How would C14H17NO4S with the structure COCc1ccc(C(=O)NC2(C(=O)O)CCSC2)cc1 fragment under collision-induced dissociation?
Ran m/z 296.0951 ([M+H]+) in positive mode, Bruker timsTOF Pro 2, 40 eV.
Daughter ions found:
89.040 0.539 "C7H5+", 118.042 0.044 "C8H6O+", 121.065 0.061 "C8H9O+", 149.060 1.000 "C9H9O2+"
